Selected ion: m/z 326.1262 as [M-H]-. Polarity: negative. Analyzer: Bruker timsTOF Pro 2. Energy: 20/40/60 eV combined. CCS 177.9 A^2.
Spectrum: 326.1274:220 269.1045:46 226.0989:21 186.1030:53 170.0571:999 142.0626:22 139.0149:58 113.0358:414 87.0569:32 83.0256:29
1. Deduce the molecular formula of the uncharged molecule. C16H17N5O3
2. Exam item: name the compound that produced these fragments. 2-(2,5-dioxoimidazolidin-1-yl)-N-methyl-N-[(5-phenyl-1H-pyrazol-3-yl)methyl]acetamide
3. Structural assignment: CN(Cc1cc(-c2ccccc2)[nH]n1)C(=O)CN1C(=O)CNC1=O
